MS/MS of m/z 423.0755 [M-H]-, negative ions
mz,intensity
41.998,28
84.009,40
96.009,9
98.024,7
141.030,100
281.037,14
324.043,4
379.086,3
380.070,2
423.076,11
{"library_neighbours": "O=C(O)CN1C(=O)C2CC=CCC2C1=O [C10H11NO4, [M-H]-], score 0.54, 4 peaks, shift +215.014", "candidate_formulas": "C17H14F2N4O7 (-0.7 ppm), C18H15F3N4O3S (+2.5 ppm), C15H19ClF6N2OS (+4.0 ppm), C12H16F3N8O2PS (+5.0 ppm); 138 CHNOPSFCl formulas within 5 ppm", "formula": "C18H15F3N4O3S", "fragments": "281.037 C13H8F3N2S-; 84.009 C3H2NO2-; 41.998 CNO-", "diagnostic_ions": "41.998 = cyanate", "smiles": "O1C(=O)NCC1CNC(=O)c1cc2c(C)nn(-c3cccc(C(F)(F)F)c3)c2s1", "instrument": "Orbitrap ID-X", "collision_energy": "NCE 20"}
